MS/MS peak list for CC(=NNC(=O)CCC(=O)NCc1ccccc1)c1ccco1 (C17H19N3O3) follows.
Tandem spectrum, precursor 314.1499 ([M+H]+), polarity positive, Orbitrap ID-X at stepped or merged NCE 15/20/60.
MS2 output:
data = {
    53.0383: 0.067,
    65.0382: 0.035,
    80.0490: (0.043, "C5H6N+"),
    81.0332: 0.063,
    91.0539: (1.000, "C7H7+"),
    93.0331: (0.088, "C6H5O+"),
    108.0440: (0.529, "C6H6NO+"),
    125.0707: (0.346, "C6H9N2O+"),
    139.0499: (0.031, "C6H7N2O2+"),
    190.0861: (0.563, "C11H12NO2+"),
    207.0764: (0.895, "C10H11N2O3+"),
    314.1496: (0.160, "C17H20N3O3+")
}
